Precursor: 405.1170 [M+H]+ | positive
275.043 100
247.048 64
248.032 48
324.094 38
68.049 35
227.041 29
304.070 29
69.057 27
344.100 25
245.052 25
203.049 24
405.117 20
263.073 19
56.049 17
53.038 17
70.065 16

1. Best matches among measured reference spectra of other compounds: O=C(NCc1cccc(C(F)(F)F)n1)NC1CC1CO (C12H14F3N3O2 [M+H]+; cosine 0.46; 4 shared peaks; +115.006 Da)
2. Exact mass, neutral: 404.1096
3. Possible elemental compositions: C19H15F3N4O3 (+0.2 ppm), C17H26ClN2O3PS (+1.7 ppm), C13H25FN2O7S2 (+2.5 ppm); 100 CHNOPSFCl formulas within 5 ppm
4. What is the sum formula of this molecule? C19H15F3N4O3
5. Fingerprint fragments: 70.065 = pyrrolinium (proline/pyrrolidine immonium)
6. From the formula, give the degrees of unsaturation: 13
7. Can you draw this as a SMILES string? NC1CCN(c2nc3c(cc2F)c(=O)c(C(=O)O)cn3-c2ccc(F)cc2F)C1
8. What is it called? Tosufloxacin
9. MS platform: Orbitrap ID-X
10. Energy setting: 60% (normalized)
